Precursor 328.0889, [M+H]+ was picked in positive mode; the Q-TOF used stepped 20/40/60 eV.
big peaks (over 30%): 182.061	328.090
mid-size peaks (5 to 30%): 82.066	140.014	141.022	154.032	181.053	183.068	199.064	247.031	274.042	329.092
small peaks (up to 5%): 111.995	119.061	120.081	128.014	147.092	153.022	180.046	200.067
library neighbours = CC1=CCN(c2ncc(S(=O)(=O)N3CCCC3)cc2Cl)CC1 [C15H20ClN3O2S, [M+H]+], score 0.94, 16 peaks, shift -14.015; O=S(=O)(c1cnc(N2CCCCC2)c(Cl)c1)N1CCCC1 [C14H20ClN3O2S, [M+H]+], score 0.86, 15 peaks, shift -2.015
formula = C14H18ClN3O2S
groups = sulfonamide, pyridine, pyrrolidine, aryl chloride
smiles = O=S(=O)(c1cnc(N2CC=CCC2)c(Cl)c1)N1CCCC1
name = 3'-chloro-5'-(pyrrolidine-1-sulfonyl)-3,6-dihydro-2H-1,2'-bipyridine
